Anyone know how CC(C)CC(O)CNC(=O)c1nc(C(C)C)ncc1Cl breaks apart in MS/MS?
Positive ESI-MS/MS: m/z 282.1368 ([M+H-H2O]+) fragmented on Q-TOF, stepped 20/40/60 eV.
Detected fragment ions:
83.0857[24] C6H11+;85.9794[31];112.9905[65] C4H2ClN2+;155.0376[54] C7H8ClN2+;183.0316[11] C8H8ClN2O+;200.0591[100] C8H11ClN3O+;212.0591[27] C9H11ClN3O+;264.1269[13] C14H19ClN3+;282.1374[69] C14H21ClN3O+
CCS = 168.9
